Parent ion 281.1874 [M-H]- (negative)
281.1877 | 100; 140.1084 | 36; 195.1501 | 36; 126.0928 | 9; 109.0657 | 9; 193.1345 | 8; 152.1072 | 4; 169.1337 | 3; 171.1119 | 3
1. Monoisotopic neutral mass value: 282.1943
2. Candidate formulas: C15H26N2O3 (+1.2 ppm), C10H27ClN6O (+4.2 ppm), C8H23FN8O2 (+6.6 ppm), C13H25F3N2O (+9.8 ppm); 11 CHNOPSFCl formulas within 10 ppm
3. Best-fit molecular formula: C15H26N2O3
4. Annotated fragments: 195.1501 C11H19N2O-; 193.1345 C11H17N2O-; 169.1337 C9H17N2O-; 152.1072 C9H14NO-; 140.1084 C8H14NO-; 126.0928 C7H12NO-; 109.0657 C7H9O-
5. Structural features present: carboxylic acid; amide; tertiary amine; piperazine
6. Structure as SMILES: CC(CC(=O)O)N1CCN(C(=O)CC2CCCC2)CC1
7. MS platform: Bruker timsTOF Pro 2
8. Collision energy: 20/40/60 eV combined
9. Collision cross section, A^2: 177.6
